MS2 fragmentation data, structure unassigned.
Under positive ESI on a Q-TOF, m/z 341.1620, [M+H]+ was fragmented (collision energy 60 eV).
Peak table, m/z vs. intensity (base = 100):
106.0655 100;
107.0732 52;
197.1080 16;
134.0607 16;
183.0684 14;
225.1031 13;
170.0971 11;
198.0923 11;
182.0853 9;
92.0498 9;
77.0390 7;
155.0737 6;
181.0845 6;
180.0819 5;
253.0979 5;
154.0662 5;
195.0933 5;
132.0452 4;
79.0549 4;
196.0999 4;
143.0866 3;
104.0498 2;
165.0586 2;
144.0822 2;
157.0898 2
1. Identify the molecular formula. C18H20N4O3
2. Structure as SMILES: CNC(=O)CNC(=O)c1cccc(NC(=O)Cc2ccc(C)nc2)c1
